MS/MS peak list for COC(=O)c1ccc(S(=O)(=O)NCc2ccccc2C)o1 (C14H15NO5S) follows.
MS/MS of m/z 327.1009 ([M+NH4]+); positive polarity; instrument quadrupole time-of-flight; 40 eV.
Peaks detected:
| mass | abundance [%] | Annotation |
| ---: | ---: | ---: |
| 77.039 | 5 | C6H5+ |
| 79.054 | 4 | C6H7+ |
| 85.029 | 2 | C4H5O2+ |
| 103.055 | 4 | C8H7+ |
| 105.070 | 100 | C8H9+ |
| 113.023 | 8 | C5H5O3+ |
| 188.986 | 9 | C6H5O5S+ |
Collision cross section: 167.2
